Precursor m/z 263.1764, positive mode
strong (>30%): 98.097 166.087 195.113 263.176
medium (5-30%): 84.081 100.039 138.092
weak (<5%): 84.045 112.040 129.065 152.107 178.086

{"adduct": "[M+H]+", "neutral_mass": "262.1681", "candidate_formulas": "C12H23FN2O3 (-0.6 ppm), C13H27O3P (-2.5 ppm), C15H22N2O2 (+3.8 ppm), C12H26N2O2S (-9.1 ppm), C8H19FN8O (+9.7 ppm); 8 CHNOPSFCl formulas within 10 ppm", "formula": "C15H22N2O2", "fragments": "195.113 C10H15N2O2+, 166.087 C9H12NO2+, 98.097 C6H12N+", "smiles": "O=C(C1CC(=O)N(C2CCCC2)C1)N1CC2(CC2)C1", "name": "4-{5-azaspiro[2.3]hexane-5-carbonyl}-1-cyclopentylpyrrolidin-2-one", "instrument": "Bruker timsTOF Pro 2", "collision_energy": "20 eV", "ccs": "168.0"}
